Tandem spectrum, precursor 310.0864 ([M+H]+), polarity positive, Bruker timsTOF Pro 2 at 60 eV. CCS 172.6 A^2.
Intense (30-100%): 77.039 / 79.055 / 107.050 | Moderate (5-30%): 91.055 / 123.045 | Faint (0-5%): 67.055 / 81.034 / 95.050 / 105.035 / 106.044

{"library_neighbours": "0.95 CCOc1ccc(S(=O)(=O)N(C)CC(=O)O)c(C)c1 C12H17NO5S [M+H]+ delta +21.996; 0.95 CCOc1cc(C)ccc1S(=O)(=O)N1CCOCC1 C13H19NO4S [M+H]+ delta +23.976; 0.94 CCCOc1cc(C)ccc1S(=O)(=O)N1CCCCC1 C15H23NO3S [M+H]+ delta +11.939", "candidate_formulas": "C13H15N3O4S (+2.6 ppm), C10H13F2N3O6 (+6.1 ppm), C7H15ClF3N5O3 (-7.9 ppm); 57 CHNOPSFCl formulas within 10 ppm", "formula": "C13H15N3O4S", "smiles": "c1(NS(=O)(=O)c2ccc(OCC)cc2C)ccc(O)nn1"}
